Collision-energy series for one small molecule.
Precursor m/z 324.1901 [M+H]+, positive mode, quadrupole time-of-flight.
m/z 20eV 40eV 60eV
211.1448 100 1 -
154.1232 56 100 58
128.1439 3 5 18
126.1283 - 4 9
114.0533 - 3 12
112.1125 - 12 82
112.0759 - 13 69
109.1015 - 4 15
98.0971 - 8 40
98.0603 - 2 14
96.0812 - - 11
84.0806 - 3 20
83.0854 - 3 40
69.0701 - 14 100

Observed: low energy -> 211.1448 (C11H19N2O2+) base peak; high energy -> 69.0701 (C5H9+) base peak.
Fragments: 211.1448 C11H19N2O2+; 154.1232 C9H16NO+; 128.1439 C8H18N+; 114.0533 C3H7F3N+; 112.1125 C7H14N+; 112.0759 C6H10NO+; 109.1015 C8H13+; 98.0971 C6H12N+
Formula: C14H24F3N3O2
Smiles: CC(C)C1CCN(C(=O)NCC(=O)N(C)CC(F)(F)F)CC1
